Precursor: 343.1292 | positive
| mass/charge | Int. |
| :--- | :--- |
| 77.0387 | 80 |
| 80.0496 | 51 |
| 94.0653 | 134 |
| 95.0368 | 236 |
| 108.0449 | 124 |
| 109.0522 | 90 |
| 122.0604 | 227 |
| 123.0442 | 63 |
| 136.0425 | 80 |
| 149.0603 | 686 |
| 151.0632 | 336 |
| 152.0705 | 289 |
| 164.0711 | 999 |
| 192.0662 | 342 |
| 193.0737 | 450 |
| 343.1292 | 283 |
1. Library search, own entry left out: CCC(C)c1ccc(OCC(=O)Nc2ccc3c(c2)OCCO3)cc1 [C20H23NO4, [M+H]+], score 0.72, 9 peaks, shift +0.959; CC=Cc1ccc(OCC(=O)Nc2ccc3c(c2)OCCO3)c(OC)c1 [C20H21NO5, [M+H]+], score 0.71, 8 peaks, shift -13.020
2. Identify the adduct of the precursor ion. [M+H]+
3. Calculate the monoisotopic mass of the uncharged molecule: 342.1216
4. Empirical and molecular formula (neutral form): C18H18N2O5
5. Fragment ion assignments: 192.0662 C10H10NO3+, 164.0711 C9H10NO2+, 149.0603 C9H9O2+
6. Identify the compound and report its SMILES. CC(=O)Nc1ccc(OCC(=O)Nc2ccc3c(c2)OCCO3)cc1
7. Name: N-(2,3-dihydro-1,4-benzodioxin-6-yl)-2-(4-acetamidophenoxy)acetamide
8. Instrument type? Bruker timsTOF Pro 2
9. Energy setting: 20/40/60 eV combined
10. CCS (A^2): 190.7
